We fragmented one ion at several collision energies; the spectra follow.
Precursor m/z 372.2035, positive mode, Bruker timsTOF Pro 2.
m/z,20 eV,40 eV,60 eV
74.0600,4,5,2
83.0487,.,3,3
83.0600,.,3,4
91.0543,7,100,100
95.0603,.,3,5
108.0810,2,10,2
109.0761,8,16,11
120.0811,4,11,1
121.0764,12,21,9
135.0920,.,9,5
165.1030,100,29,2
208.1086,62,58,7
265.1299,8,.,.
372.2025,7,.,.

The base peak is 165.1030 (C9H13N2O+) when the collision energy is low and 91.0543 (C7H7+) when it is high.
Adduct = [M+H]+
Fragments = 208.1086 C10H14N3O2+; 165.1030 C9H13N2O+; 121.0764 C7H9N2+; 120.0811 C8H10N+; 109.0761 C6H9N2+; 91.0543 C7H7+
Formula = C19H25N5O3
Smiles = Cn1nccc1C1CC(NC(=O)NCC(=O)NCc2ccccc2)CCO1
Name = N-benzyl-2-({[2-(1-methyl-1H-pyrazol-5-yl)oxan-4-yl]carbamoyl}amino)acetamide
